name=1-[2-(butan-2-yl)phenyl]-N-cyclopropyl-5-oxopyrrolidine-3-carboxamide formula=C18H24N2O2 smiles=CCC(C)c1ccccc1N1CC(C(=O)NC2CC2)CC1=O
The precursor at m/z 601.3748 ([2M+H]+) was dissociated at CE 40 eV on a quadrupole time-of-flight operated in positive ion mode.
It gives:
+++, above 30% of base peak: 162.129, 245.129, 301.192 | ++, 5-30%: 106.065 | +, below 5%: 140.071
Ion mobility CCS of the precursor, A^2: 249.9
